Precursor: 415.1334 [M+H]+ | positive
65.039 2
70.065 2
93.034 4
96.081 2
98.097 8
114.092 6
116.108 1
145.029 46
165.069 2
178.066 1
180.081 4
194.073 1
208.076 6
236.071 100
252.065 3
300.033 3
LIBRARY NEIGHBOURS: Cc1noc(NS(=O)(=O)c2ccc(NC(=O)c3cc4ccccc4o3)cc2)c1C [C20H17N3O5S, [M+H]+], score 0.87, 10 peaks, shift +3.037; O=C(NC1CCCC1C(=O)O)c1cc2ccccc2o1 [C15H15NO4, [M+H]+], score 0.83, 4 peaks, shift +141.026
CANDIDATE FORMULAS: C11H26ClF3N6OS2 (+2.7 ppm), C21H22N2O5S (+2.9 ppm), C21H23ClN4OS (-4.8 ppm), C19H22N6OS2 (-8.5 ppm); 216 CHNOPSFCl formulas within 10 ppm
FORMULA: C21H22N2O5S
FRAGMENTS: 236.071 C15H10NO2+, 145.029 C9H5O2+, 98.097 C6H12N+
GROUPS: amide, sulfonamide, benzene ring, morpholine, furan
SMILES: CC1CN(S(=O)(=O)c2ccc(NC(=O)c3cc4ccccc4o3)cc2)CC(C)O1
NAME: N-{4-[(2,6-dimethylmorpholin-4-yl)sulfonyl]phenyl}-1-benzofuran-2-carboxamide
INSTRUMENT: Bruker timsTOF Pro 2
COLLISION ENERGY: 40 eV
CCS: 206.7
